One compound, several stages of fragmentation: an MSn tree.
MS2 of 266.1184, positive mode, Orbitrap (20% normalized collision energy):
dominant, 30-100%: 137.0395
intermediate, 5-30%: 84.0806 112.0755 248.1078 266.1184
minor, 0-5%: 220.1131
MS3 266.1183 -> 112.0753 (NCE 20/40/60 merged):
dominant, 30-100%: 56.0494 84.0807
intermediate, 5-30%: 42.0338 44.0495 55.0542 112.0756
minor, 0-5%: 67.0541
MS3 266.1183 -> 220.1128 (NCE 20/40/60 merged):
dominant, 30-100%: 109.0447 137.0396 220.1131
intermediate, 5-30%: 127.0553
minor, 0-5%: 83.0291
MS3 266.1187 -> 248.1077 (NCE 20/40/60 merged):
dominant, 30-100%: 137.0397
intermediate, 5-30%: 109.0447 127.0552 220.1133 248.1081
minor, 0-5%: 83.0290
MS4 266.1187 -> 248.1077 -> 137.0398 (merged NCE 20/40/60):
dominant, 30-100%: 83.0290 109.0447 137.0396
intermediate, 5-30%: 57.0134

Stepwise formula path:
C14H17FNO3+ -(C8H7FO2)-> C6H10NO+
C14H17FNO3+ -(CH2O2)-> C13H15FNO+
C14H17FNO3+ -(H2O)-> C14H15FNO2+ -(C6H9NO)-> C8H6FO+
- In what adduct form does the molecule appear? [M+H]+
- Molecular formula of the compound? C14H16FNO3
- Structure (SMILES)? Cc1cc(C(=O)N2CCCC(C(=O)O)C2)ccc1F
